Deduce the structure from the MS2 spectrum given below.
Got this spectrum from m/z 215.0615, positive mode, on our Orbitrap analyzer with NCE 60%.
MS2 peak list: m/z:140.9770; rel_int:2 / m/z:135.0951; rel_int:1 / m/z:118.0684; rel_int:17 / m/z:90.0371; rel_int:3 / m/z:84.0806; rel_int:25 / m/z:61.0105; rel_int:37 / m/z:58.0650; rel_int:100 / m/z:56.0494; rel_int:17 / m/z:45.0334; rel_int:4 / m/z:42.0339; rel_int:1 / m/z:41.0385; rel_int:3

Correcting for [M+H]+, the parent compound comes out at 215.0615 - 1.0073 = 214.0542 Da.
Mass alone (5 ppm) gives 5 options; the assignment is C5H15N2O3PS, error +0.6 ppm, RDBE 0.
Main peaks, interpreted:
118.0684 C5H12NS+, loss of H4NO3P
90.0371 C3H8NS+, loss of C2H8NO3P
84.0806 C5H10N+, loss of H6NO3PS
61.0105 C2H5S+, loss of C3H11N2O3P
58.0650 C3H8N+, loss of C2H8NO3PS
56.0494 C3H6N+, loss of C2H10NO3PS
Compound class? Organophosphorus compounds > Organothiophosphorus compounds
These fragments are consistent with amifostine, C5H15N2O3PS (NCCCNCCSP(=O)(O)O).
